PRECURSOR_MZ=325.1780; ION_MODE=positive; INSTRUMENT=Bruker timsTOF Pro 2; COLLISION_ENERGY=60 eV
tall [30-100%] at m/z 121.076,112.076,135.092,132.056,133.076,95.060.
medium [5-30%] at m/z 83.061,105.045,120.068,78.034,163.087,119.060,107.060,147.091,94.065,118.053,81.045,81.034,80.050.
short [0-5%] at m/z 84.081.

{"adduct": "[M+H]+", "formula": "C17H20N6O", "smiles": "C1(=O)CCC(CNc2cnccc2C#N)C(c2nccn2C)N1C", "name": "3-({[(2S,3R)-1-methyl-2-(1-methyl-1H-imidazol-2-yl)-6-oxopiperidin-3-yl]methyl}amino)pyridine-4-carbonitrile"}
